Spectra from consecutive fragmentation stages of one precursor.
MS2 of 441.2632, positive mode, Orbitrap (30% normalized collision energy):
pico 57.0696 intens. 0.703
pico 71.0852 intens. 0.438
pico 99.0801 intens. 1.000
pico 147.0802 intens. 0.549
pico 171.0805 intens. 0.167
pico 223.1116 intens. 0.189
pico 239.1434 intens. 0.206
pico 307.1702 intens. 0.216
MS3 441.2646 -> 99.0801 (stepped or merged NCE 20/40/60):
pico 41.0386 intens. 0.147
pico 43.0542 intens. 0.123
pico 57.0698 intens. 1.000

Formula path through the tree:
C27H37O5+ -(C21H26O4)-> C6H11O+
Determine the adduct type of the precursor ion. [M+H-H2O]+. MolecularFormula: C27H38O6. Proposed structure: C1CC(O)(C(=O)COC(=O)CC(C)(C)C)C2(C)CC(O)C3C(CCC4=CC(=O)C=CC43C)C12. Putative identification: prednisolone tebutate.
